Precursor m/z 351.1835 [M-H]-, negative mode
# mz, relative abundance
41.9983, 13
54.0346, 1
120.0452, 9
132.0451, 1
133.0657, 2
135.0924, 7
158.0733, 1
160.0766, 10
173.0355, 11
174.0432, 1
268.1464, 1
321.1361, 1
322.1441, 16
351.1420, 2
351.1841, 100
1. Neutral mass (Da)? 352.1899
2. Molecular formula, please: C20H24N4O2
3. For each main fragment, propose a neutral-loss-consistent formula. 322.1441 C18H18N4O2-, 173.0355 C9H5N2O2-, 160.0766 C10H10NO-, 135.0924 C8H11N2-, 120.0452 C7H6NO-, 41.9983 CNO-
4. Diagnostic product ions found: 41.9983 = cyanate
5. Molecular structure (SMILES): Cn1nc2c(c1CNC(=O)c1cccc(C(=O)NC3CC3)c1)CCCC2
6. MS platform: Orbitrap ID-X, MSn scans merged into one pseudo-MS2
7. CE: stepped or merged NCE 20/30/40/45/60
